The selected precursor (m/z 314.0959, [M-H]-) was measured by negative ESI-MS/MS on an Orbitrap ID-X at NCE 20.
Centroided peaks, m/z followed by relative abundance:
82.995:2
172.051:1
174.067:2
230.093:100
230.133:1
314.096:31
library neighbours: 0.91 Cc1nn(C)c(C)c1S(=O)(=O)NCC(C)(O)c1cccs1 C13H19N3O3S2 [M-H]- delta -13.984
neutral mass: 315.1041
formula: C16H17N3O2S
fragments: 230.093 C12H12N3O2-
smiles: O=C(Cn1c(NCCCO)nc2ccccc21)c1cccs1
